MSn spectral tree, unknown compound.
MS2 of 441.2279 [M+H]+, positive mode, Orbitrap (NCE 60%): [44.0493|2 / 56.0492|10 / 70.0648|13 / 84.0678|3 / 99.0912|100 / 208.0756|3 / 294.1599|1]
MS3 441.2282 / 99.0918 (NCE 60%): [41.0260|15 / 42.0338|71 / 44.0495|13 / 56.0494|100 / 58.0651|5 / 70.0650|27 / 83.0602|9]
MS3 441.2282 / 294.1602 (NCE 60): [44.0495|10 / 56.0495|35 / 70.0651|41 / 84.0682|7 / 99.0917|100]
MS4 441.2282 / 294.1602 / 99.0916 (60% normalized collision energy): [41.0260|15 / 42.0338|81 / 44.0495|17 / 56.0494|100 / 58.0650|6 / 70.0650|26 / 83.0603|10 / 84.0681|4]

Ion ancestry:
C27H29N4O2+, minus C22H18N2O2 gives C5H11N2+
C27H29N4O2+, minus C9H9NO gives C18H20N3O+, minus C13H9NO gives C5H11N2+
Q: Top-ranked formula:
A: C27H28N4O2
Q: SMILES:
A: O=C(NCCc1ccccc1)N1CCN(Cc2nc3cc(-c4ccccc4)ccc3o2)CC1
